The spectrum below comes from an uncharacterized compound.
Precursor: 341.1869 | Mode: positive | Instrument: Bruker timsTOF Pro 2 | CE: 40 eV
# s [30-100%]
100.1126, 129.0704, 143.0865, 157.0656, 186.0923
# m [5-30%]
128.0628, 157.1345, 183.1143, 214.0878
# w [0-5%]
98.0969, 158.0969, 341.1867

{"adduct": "[M+H]+", "formula": "C20H24N2O3", "groups": "amide, imide, benzene ring", "smiles": "O=C(CN1C(=O)CC2(CCc3ccccc32)C1=O)N1CCCCCC1"}
